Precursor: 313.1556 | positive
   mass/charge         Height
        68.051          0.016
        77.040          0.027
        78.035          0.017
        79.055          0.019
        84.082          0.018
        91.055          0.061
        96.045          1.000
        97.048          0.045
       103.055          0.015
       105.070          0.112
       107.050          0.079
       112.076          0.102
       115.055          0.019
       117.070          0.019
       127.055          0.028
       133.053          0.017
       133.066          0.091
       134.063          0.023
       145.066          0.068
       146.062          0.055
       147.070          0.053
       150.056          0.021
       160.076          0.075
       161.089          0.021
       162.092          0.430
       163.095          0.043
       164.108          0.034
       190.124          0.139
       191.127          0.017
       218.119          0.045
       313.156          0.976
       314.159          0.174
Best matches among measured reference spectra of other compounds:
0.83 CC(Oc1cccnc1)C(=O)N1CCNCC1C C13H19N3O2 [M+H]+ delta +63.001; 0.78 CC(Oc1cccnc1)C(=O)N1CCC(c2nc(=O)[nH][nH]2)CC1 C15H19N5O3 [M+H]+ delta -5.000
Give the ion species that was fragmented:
[M+H]+
State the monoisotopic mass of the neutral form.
312.1474
Candidate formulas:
C8H21FN8O2S (-2.9 ppm), C18H20N2O3 (+3.0 ppm), C15H24ClF3O (+5.0 ppm), C18H20F4 (-5.7 ppm), C14H26ClFO4 (-6.5 ppm); 36 CHNOPSFCl formulas within 10 ppm
Formula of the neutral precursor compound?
C18H20N2O3
Report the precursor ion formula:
C18H21N2O3+
Label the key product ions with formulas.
190.124 C12H16NO+, 162.092 C10H12NO+, 112.076 C6H10NO+, 105.070 C8H9+, 96.045 C5H6NO+
Which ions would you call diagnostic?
91.055 = benzyl/tropylium
Structure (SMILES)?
CC(Oc1cccnc1)C(=O)N1Cc2ccccc2OCC1C
Instrument:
Bruker timsTOF Pro 2
Collision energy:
stepped 20/40/60 eV
Collision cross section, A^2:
166.3
